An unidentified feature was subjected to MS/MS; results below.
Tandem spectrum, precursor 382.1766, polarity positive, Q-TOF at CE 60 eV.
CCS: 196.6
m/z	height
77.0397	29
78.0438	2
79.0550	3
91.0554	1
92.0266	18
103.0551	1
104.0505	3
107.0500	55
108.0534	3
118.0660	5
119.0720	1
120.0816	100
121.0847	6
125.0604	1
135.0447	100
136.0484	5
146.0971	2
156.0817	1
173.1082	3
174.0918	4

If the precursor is [M+H]+, then M = 382.1766 - 1.0073 = 381.1693 Da.
The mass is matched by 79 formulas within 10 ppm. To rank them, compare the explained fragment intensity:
C21H23N3O4 +1.2 ppm, 100%
C18H24FN3O5 -1.8 ppm, 100%
C11H21F2N9O4 +2.3 ppm, 100%
C15H24N7O3P +3.9 ppm, 100%
Result: C21H23N3O4 (+1.2 ppm, RDBE 12). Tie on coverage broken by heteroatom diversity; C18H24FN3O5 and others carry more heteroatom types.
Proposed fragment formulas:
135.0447 C8H7O2+, loss of C13H17N3O2; methylenedioxybenzyl or methoxybenzoyl
120.0816 C8H10N+, loss of C13H14N2O4
118.0660 C8H8N+, loss of C13H16N2O4
107.0500 C7H7O+, loss of C14H17N3O3
77.0397 C6H5+, loss of C15H19N3O4; phenyl
Fragments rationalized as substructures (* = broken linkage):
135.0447 *C(=O)c1cccc(OC)c1
120.0816 *C(C)N(*)c1ccccc1
118.0660 *C(C)N(*)c1ccccc1
107.0500 *c1cccc(OC)c1
Output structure COc1cccc(C(=O)NCC(=O)NC2CC(C)N(c3ccccc3)C2=O)c1, formula C21H23N3O4.
